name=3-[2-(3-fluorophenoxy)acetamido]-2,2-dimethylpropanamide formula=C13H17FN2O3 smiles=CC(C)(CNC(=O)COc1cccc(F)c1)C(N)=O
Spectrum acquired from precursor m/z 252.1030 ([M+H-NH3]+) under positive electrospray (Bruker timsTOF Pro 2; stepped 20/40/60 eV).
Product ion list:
# mass/charge  Rel. Int.
72.081  8
74.015  8
75.023  18
77.039  10
84.081  37
95.029  100
97.045  27
98.061  3
113.084  5
125.040  51
196.114  6
224.108  69
